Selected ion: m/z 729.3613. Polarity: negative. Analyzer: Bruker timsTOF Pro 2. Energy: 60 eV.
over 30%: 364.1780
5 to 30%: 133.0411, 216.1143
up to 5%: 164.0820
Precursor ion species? [2M-H]-. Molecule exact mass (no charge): 365.1852. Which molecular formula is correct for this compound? C20H23N5O2. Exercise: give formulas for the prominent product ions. 364.1780 C20H22N5O2-; 216.1143 C12H14N3O-; 133.0411 C7H5N2O-. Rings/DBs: 12. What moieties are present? amide; benzene ring; piperidine; imidazole; pyrazole. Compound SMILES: C1(n2c(=O)[nH]c3ccccc32)CCN(C(=O)c2[nH]nc3c2CCCC3)CC1.
